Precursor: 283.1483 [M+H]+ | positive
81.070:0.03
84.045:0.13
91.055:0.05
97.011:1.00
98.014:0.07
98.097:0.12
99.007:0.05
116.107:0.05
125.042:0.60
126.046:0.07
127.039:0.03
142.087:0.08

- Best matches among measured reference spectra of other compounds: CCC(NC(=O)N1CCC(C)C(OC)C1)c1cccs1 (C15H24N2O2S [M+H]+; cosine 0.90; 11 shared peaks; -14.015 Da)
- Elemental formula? C14H22N2O2S
- Can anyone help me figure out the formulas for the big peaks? 142.087 C7H12NO2+; 125.042 C7H9S+; 98.097 C6H12N+; 97.011 C5H5S+; 84.045 C4H6NO+
- Annotated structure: O=C(NC(CC)c1cccs1)N1CC(C)OC(C)C1
- Identified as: 2,6-dimethyl-N-[1-(thiophen-2-yl)propyl]morpholine-4-carboxamide
- MS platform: Bruker timsTOF Pro 2
- Energy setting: 40 eV
- CCS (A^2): 166.7
